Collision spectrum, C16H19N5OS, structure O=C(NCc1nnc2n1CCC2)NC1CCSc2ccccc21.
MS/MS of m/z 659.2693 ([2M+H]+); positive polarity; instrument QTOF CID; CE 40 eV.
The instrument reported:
strong (>30%): 139.0980 [C6H11N4+] 165.0777 [C7H9N4O+] 182.1039 [C7H12N5O+] 330.1389 [C16H20N5OS+]
medium (5-30%): 149.0425 [C9H9S+]
weak (<5%): 122.0729 [C6H8N3+]
